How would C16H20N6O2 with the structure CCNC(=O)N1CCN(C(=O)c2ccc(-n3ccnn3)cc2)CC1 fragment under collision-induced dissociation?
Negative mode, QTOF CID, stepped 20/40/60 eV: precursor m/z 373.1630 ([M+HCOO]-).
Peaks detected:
116.0505 6 / 144.0516 11 / 144.0553 7 / 171.0551 4 / 200.1036 9 / 256.1195 100 / 327.1563 11
CCS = 189.7
